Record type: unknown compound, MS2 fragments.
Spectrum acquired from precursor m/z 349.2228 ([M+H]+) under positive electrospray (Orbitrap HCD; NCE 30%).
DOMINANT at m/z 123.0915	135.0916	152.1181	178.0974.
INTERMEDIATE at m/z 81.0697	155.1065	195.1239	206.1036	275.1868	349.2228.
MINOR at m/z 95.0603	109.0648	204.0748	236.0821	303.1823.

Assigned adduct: [M+H]+. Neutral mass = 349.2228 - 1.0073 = 348.2155 Da.
Searched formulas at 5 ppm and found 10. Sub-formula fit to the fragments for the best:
C16H30F2N4S -1.2 ppm, 60%
C12H29N8O2P +1.2 ppm, 71%
C18H28N4O3 -1.8 ppm, 96%
C11H25FN10O2 +2.7 ppm, 70%
C11H28N10OS -3.7 ppm, 67%
The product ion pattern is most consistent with C18H28N4O3 (mass error -1.8 ppm, RDBE 7).
Candidate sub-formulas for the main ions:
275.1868 C15H23N4O+, loss of C3H6O2
206.1036 C11H14N2O2+, loss of C7H15N2O
195.1239 C9H15N4O+, loss of C9H14O2
178.0974 C9H12N3O+, loss of C9H17NO2
155.1065 C9H15O2+, loss of C9H14N4O
152.1181 C8H14N3+, loss of C10H15NO3
135.0916 C8H11N2+, loss of C10H18N2O3
123.0915 C7H11N2+, loss of C11H18N2O3
81.0697 C6H9+, loss of C12H20N4O3
Conclusion: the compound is CCOC(=O)C1CCC(NC(=O)N2CCC(c3cnn(C)c3)C2)CC1, formula C18H28N4O3.
